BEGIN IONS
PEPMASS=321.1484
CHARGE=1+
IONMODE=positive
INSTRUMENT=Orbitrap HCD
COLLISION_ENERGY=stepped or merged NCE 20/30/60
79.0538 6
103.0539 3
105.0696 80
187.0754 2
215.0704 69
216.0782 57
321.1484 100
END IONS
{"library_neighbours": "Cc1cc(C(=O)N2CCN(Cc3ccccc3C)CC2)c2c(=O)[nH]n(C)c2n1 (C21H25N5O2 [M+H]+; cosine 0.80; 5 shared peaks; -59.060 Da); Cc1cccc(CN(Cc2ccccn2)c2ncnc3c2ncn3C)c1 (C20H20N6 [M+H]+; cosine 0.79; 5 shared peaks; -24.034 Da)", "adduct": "[M+H]+", "neutral_mass": "320.1412", "formula": "C21H20O3", "smiles": "Cc1cccc(COc2cc(C)cc3oc(=O)c4c(c23)CCC4)c1"}
